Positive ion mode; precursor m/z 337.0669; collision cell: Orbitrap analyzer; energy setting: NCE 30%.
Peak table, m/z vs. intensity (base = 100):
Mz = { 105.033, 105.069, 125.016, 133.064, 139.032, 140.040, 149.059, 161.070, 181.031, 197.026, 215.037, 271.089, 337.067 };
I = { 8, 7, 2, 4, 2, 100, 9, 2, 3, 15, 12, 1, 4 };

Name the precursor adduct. [M+H]+. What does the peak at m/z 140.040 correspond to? C6H8N2S+. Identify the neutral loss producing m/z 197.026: C6H8N2S. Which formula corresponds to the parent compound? C15H16N2O3S2. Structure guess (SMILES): CSc1ccc(NS(=O)(=O)c2cccc3c2OCCC3)nc1.
